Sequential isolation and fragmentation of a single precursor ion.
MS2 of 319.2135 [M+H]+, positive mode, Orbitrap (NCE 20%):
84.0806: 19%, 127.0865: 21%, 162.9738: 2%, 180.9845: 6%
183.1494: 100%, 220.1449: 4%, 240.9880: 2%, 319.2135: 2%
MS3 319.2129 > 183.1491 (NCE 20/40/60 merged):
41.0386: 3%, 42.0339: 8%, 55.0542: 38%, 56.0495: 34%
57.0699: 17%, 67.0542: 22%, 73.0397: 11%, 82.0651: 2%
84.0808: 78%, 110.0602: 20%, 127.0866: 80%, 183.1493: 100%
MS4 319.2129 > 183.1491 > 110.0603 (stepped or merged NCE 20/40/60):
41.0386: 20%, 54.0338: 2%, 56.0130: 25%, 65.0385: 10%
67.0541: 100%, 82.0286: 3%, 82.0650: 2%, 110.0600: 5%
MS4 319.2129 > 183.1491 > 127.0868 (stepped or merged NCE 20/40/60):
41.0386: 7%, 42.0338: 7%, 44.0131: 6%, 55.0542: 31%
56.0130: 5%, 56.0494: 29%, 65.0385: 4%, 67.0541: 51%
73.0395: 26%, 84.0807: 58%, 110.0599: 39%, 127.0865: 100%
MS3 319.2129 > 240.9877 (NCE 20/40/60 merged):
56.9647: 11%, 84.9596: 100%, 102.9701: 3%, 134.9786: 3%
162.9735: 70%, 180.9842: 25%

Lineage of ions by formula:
C17H27N4O2+ -(C7H8N2O)-> C10H19N2O+ -(C4H11N)-> C6H8NO+
C17H27N4O2+ -(C7H8N2O)-> C10H19N2O+ -(C4H8)-> C6H11N2O+
Identify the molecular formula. C17H26N4O2. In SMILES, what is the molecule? CC(C)(C)NC(=O)N1CCC(COc2ccc(C3CC3)nn2)C1. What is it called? N-tert-butyl-3-{[(6-cyclopropylpyridazin-3-yl)oxy]methyl}pyrrolidine-1-carboxamide.
